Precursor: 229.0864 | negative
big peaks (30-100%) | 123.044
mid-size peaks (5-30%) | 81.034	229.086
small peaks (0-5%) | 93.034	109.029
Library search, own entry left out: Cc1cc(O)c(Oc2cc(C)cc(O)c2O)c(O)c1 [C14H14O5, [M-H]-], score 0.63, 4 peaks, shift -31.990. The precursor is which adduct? [M-H]-. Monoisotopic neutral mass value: 230.0943. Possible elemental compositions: C12H16F2S (-1.7 ppm), C14H14O3 (-2.7 ppm), C9H14F4O2 (+3.0 ppm), C6H16ClFN4O2 (-3.9 ppm); 8 CHNOPSFCl formulas within 5 ppm. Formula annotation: C14H14O3. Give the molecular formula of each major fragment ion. 123.044 C7H7O2-, 109.029 C6H5O2-, 93.034 C6H5O-, 81.034 C5H5O-. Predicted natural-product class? Shikimates and Phenylpropanoids / Stilbenoids. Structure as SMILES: Oc1ccc(CCc2cc(O)cc(O)c2)cc1. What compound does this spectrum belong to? Dihydroresveratrol. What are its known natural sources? Hydrangea serrata, Hydrangea macrophylla. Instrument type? Orbitrap ID-X. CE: NCE 30.
